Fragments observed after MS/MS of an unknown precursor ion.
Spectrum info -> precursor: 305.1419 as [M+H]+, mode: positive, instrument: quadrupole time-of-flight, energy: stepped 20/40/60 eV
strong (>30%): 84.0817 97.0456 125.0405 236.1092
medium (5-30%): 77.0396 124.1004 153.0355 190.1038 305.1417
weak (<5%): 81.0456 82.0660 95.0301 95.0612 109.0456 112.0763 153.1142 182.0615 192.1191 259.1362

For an [M+H]+ ion, the uncharged species has mass 305.1419 - 1.0073 = 304.1346 Da.
Taking C15H17FN4O2 from the 35 candidates at 10 ppm (+3.5 ppm error, RDBE 9).
Proposed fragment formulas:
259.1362 C14H16FN4+, loss of formic acid (or H2O + CO) (CH2O2)
236.1092 C13H15FNO2+, loss of C2H3N3
192.1191 C12H15FN+, loss of C3H3N3O2
190.1038 C12H13FN+, loss of C3H5N3O2
153.0355 C8H6FO2+, loss of C7H12N4
125.0405 C7H6FO+, loss of C8H12N4O
97.0456 C6H6F+, loss of C9H12N4O2
95.0301 C6H4F+, loss of C9H14N4O2
84.0817 C5H10N+, loss of C10H8FN3O2; tetrahydropyridinium (piperidine type)
Which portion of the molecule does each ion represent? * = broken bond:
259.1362 *C(c1ccc(F)cc1)N1CCCC(n2ccnn2)C1
236.1092 *C1CCCN(C(C(=O)O)c2ccc(F)cc2)C1
192.1191 *C1CCCN(C(*)c2ccc(F)cc2)C1
190.1038 *C1CCCN(C(*)c2ccc(F)cc2)C1
Structure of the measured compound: 2-(4-fluorophenyl)-2-[3-(1H-1,2,3-triazol-1-yl)piperidin-1-yl]acetic acid, C15H17FN4O2, O=C(O)C(c1ccc(F)cc1)N1CCCC(n2ccnn2)C1.
Stereochemistry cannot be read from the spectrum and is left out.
